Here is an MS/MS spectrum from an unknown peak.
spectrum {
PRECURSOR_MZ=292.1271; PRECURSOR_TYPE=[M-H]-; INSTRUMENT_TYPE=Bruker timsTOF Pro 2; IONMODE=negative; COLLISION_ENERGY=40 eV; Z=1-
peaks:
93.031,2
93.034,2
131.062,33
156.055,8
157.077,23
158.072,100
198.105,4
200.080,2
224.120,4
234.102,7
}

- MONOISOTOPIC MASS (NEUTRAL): 293.1340
- Formula, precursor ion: C15H16F2N3O-
- Fragmentation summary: 234.102 C15H12N3-, 224.120 C14H14N3-, 158.072 C9H8N3-, 157.077 C10H9N2-, 156.055 C9H6N3-, 131.062 C8H7N2-
- Peak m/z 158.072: C9H8N3-
- m/z 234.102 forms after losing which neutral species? F2H4O
- Molecular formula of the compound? C15H17F2N3O
- rdbe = 8
- Which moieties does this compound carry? alcohol, benzene ring, pyrimidine
- What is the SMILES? Cc1ccc2ncnc(NC3CCCC(F)(F)C3O)c2c1
